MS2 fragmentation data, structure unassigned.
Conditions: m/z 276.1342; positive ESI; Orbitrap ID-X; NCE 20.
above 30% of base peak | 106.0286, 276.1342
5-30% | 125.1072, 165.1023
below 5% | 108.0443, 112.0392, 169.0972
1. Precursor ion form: [M+H]+
2. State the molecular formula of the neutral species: C14H17N3O3
3. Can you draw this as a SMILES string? CCCN(C(=O)c1cccnc1)C1CC(=O)N(C)C1=O
